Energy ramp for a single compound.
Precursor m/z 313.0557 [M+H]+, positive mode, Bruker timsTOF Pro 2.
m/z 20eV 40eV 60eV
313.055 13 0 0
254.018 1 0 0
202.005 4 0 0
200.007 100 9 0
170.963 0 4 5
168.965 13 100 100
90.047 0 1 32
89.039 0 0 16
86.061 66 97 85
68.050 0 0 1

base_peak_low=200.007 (C8H11BrN+); base_peak_high=168.965 (C7H6Br+)
{"formula": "C13H17BrN2O2", "smiles": "CN(Cc1ccccc1Br)C(=O)C1COCCN1"}
